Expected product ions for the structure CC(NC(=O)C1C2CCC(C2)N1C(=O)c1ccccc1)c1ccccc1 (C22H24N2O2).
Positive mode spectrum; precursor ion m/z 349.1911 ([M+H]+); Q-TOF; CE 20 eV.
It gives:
105.0338	48	C7H5O+
105.0704	78	C8H9+
200.1078	999	C13H14NO+
228.1027	471	C14H14NO2+
245.1288	61	C14H17N2O2+
349.1912	29	C22H25N2O2+
Collision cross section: 187.0
